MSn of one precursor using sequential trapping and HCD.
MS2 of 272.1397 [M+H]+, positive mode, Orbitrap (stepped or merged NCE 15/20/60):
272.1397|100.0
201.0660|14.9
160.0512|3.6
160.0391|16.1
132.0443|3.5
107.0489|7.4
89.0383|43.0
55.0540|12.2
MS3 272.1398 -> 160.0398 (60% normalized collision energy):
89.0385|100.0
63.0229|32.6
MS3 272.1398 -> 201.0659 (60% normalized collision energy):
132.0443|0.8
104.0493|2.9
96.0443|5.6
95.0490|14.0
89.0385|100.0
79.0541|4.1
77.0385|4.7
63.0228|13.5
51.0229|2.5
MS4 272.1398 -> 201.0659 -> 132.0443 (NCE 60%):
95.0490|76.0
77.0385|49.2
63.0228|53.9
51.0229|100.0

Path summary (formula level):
C15H18N3O2+ -(C4H9N)-> C11H9N2O2+ -(C3H3NO)-> C8H6NO+
{"formula": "C15H17N3O2", "smiles": "C(c1ccc(C(=O)N2CCCC2)cc1)c1nnc(C)o1"}
